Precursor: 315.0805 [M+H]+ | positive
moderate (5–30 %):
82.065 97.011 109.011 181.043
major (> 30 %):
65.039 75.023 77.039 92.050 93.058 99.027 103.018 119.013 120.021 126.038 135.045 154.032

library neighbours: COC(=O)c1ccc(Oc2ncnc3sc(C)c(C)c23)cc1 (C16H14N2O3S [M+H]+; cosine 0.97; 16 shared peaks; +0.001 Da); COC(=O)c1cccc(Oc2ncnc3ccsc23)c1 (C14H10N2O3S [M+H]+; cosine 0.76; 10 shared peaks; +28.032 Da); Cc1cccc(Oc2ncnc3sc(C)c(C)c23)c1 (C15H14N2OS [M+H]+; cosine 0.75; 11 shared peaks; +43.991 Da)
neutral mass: 314.0725
formula: C16H14N2O3S
smiles: COC(=O)c1cccc(Oc2ncnc3sc(C)c(C)c23)c1
instrument: Bruker timsTOF Pro 2
collision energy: 60 eV
ccs: 177.9
